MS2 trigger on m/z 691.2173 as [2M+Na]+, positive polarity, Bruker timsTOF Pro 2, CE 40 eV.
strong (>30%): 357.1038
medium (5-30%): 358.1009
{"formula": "C17H16F2N2O3", "precursor_ion": "C34H32F4N4NaO6+"}
